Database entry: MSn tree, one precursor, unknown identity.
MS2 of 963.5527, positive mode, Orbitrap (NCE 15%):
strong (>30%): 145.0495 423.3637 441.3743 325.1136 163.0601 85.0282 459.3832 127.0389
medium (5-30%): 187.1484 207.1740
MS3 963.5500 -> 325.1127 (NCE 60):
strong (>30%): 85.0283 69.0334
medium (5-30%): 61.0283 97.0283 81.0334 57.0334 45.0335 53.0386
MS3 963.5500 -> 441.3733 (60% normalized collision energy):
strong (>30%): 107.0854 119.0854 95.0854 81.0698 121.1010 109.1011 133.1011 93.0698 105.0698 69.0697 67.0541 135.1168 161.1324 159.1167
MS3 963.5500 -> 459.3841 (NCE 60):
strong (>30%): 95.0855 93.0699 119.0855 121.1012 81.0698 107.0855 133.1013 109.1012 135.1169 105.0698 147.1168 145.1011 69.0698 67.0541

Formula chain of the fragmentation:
C48H83O19+ -(C36H62O9)-> C12H21O10+
Ion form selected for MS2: [M+H]+
Neutral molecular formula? C48H82O19
Can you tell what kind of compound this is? Steroidal glycosides
What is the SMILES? CC(CCC(OC1OC(COC2OC(CO)C(O)C(O)C2O)C(O)C(O)C1O)C(C)(C)O)C1CCC2(C)C3CC=C4C(CCC(OC5OC(CO)C(O)C(O)C5O)C4(C)C)C3(C)C(O)CC12C
Can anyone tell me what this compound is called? Mogroside III
What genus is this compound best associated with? Siraitia
